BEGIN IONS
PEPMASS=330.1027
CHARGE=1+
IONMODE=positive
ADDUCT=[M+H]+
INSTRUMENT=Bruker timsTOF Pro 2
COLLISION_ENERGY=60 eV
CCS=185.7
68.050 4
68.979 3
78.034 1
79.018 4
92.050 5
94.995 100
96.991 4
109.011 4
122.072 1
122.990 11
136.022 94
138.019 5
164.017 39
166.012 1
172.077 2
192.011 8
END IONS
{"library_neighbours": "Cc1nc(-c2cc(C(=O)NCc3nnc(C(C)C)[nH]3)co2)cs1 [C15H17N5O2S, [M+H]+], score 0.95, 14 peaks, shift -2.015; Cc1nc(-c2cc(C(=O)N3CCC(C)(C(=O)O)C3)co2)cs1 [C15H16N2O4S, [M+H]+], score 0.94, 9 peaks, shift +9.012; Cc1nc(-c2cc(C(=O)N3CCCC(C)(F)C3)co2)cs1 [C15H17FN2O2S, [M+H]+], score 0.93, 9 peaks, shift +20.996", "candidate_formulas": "C15H21ClNO3P (+2.0 ppm), C15H15N5O2S (+2.4 ppm), C14H17ClF5N (-4.7 ppm), C8H15F3N7O2P (-6.9 ppm); 65 CHNOPSFCl formulas within 10 ppm", "formula": "C15H15N5O2S", "fragments": "192.011 C9H6NO2S+, 164.017 C8H6NOS+, 136.022 C7H6NS+", "smiles": "Cc1nc(-c2cc(C(=O)NCc3nc(C4CC4)n[nH]3)co2)cs1"}
